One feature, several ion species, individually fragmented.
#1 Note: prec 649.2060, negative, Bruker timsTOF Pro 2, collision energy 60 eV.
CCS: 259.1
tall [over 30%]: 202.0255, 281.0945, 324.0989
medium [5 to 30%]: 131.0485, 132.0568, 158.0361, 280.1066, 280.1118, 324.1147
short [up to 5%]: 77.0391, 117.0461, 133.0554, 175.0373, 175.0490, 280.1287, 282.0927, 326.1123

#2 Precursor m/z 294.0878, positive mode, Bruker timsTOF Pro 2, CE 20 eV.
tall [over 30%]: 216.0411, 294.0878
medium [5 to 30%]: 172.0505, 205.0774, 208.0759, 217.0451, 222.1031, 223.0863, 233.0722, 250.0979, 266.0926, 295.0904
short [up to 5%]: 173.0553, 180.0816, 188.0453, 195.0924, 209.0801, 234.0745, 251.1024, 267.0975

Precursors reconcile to 325.1066 from 649.2060 as [2M-H]-, 325.1067 from 294.0878 as [M+H-CH3OH]+.
Question: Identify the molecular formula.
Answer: C17H15N3O4
Question: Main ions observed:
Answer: from the [2M-H]- precursor, 324.0989 C17H14N3O4-, 202.0255 C9H4N3O3-, 158.0361 C8H4N3O-, 132.0568 C7H6N3-, 131.0485 C9H7O-
Question: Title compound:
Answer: 2-methoxy-N-[3-(5-oxo-4,5-dihydro-1,2,4-oxadiazol-3-yl)phenyl]-2-phenylacetamide
Question: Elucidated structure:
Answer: COC(C(=O)Nc1cccc(-c2noc(=O)[nH]2)c1)c1ccccc1
